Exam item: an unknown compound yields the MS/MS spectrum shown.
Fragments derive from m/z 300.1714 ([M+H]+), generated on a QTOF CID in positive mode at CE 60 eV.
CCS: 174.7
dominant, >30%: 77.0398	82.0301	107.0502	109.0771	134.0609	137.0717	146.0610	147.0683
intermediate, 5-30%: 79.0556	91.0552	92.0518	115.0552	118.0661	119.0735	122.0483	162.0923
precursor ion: C17H22N3O2+
formula: C17H21N3O2
groups: amide; benzene ring; pyrazole
smiles: c1c(C(=O)N2CC(C)Oc3cc(C)ccc32)c(CC)nn1C
